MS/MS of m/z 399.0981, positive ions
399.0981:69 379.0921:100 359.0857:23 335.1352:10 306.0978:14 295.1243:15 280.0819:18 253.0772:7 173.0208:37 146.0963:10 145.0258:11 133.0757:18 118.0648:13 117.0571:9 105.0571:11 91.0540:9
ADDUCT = [M+H]+
NEUTRAL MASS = 398.0912
CANDIDATE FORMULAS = C10H13F3N8O6 (-0.5 ppm), C11H25F2N2O5PS2 (-0.6 ppm), C16H20ClN4O4P (-0.6 ppm), C18H17F3N2O3S (-0.9 ppm), C14H19N6O4PS (-4.5 ppm); 107 CHNOPSFCl formulas within 5 ppm
FORMULA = C18H17F3N2O3S
GROUPS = amide, aniline nitrogen, sulfonamide, benzene ring, trifluoromethyl
SMILES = O=C(Nc1ccc(N2CCCCS2(=O)=O)cc1)c1ccccc1C(F)(F)F
INSTRUMENT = Orbitrap ID-X, MSn scans merged into one pseudo-MS2
COLLISION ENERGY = merged NCE 20/30/40/60
